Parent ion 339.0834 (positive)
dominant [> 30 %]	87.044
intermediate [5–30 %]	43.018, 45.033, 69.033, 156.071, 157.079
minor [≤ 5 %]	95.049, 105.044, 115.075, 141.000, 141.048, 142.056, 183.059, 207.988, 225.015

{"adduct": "[M+H]+", "candidate_formulas": "C15H18N2O3S2 (+0.7 ppm), C9H15ClF4N4O3 (-2.2 ppm), C10H10F4N6O3 (+3.2 ppm), C12H16F6O2S (-4.1 ppm), C11H19Cl2F3N2O2 (-4.3 ppm); 56 CHNOPSFCl formulas within 5 ppm", "formula": "C15H18N2O3S2", "smiles": "CCOC(=O)CCCSc1nc2sc3c(c2c(=O)[nH]1)CCC3", "instrument": "Orbitrap ID-X", "collision_energy": "NCE 60"}
